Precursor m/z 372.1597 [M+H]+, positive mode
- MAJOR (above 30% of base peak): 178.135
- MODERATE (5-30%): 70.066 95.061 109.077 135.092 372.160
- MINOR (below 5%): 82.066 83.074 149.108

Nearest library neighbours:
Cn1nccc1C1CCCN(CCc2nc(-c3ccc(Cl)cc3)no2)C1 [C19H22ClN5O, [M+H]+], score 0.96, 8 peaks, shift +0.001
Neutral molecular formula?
C19H22ClN5O
Structure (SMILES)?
n1(C)nccc1C1CCCN(CCc2nc(-c3cccc(Cl)c3)no2)C1
Instrument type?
Bruker timsTOF Pro 2
Collision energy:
stepped 20/40/60 eV
Collision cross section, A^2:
190.5
